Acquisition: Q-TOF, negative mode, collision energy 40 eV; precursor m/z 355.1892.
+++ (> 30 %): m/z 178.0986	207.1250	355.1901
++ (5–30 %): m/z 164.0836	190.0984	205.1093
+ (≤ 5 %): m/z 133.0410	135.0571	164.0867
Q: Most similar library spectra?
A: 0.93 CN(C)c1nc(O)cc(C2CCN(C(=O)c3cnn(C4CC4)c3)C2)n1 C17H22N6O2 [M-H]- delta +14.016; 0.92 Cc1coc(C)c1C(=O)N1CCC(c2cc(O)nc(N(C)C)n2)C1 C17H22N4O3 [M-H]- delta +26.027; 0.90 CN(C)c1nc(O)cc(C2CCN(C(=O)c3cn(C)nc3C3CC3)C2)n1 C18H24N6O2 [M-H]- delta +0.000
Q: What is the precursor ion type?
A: [M-H]-
Q: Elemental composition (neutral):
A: C18H24N6O2
Q: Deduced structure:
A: CN(C)c1nc(O)cc(C2CCN(C(=O)c3cnn(C)c3C3CC3)C2)n1
